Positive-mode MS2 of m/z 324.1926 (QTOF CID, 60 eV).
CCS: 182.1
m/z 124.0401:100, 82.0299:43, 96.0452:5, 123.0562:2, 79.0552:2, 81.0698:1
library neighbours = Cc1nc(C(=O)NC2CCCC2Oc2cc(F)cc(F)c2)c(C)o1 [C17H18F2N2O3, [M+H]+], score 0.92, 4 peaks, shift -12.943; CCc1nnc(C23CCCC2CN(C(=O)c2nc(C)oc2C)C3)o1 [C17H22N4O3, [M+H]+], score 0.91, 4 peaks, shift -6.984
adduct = [M+H]+
formula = C16H25N3O4
rdbe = 6
smiles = CCCCC(NC(=O)c1nc(C)oc1C)C(O)C(=O)NC1CC1
